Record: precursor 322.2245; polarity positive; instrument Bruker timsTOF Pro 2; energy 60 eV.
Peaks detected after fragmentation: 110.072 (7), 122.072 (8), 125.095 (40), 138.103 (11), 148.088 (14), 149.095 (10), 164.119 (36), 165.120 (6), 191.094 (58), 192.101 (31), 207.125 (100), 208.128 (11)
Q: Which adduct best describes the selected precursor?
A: [M+H]+
Q: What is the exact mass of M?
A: 321.2165
Q: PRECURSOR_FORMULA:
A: C16H28N5O2+
Q: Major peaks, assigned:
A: 207.125 C10H15N4O+; 191.094 C9H11N4O+; 164.119 C9H14N3+
Q: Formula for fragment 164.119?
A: C9H14N3+
Q: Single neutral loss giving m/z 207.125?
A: C6H13NO
Q: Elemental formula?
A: C16H27N5O2
Q: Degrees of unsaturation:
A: 6
Q: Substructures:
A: alcohol; urea; pyrrolidine
Q: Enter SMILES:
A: C(=O)(NC1CCc2nnc(C(C)C)n2C1)N1CCCC1CCO
